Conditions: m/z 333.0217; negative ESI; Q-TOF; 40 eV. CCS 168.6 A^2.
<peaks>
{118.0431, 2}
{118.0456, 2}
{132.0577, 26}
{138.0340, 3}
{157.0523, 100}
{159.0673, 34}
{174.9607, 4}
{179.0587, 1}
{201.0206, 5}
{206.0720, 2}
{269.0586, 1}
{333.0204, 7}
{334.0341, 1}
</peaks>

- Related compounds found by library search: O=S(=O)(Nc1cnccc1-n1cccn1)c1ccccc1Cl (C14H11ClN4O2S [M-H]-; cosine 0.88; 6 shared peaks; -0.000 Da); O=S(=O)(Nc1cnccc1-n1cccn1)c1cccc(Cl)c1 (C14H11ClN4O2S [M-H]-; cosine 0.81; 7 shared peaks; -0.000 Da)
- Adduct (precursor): [M-H]-
- Monoisotopic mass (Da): 334.0291
- Which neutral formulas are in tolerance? C14H11ClN4O2S (-0.4 ppm), C10HF3N10O (+0.9 ppm), C13H9F3O7 (-3.2 ppm), C20H8F2OS (+7.7 ppm); 113 CHNOPSFCl formulas within 10 ppm
- Which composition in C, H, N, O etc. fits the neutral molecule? C14H11ClN4O2S
- Which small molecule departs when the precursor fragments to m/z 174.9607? C8H6N4
- Structure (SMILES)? O=S(=O)(Nc1cccnc1-n1cccn1)c1ccccc1Cl
- Any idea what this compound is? 2-chloro-N-[2-(1H-pyrazol-1-yl)pyridin-3-yl]benzene-1-sulfonamide
